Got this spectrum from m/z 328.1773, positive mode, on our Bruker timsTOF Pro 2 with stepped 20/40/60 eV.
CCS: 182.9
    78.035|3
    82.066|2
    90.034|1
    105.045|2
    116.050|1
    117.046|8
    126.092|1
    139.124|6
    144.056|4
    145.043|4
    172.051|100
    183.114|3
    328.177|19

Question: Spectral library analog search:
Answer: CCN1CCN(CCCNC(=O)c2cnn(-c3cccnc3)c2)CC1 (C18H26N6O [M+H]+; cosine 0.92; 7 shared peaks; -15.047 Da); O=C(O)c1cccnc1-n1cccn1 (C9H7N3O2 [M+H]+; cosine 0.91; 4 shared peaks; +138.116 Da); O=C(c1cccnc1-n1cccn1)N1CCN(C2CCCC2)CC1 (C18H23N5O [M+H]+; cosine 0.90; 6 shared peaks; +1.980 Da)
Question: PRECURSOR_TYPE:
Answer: [M+H]+
Question: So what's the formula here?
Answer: C17H21N5O2
Question: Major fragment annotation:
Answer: 172.051 C9H6N3O+, 144.056 C8H6N3+, 139.124 C8H15N2+, 78.035 C5H4N+
Question: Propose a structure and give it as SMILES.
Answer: n1cc(C(=O)N2CCC(CC(=O)NC)CC2)cn1-c1cccnc1
